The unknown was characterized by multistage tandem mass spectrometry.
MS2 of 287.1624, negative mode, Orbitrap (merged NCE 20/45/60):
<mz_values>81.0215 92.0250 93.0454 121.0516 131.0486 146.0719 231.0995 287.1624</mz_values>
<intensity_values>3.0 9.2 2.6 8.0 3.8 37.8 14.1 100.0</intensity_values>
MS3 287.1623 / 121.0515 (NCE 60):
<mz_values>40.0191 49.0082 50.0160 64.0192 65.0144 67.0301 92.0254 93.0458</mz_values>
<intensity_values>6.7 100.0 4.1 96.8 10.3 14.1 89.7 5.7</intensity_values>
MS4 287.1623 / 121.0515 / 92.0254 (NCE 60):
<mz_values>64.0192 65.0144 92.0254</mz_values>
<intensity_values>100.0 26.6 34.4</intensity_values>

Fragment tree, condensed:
C14H19N6O-, minus C9H14N2O gives C5H5N4-, minus CH3N gives C4H2N3-
Adduct: [M-H]-
Formula: C14H20N6O
Smiles: CN(C(=O)c1n[nH]nc1-c1ccnn1C)C1CC(C)(C)C1
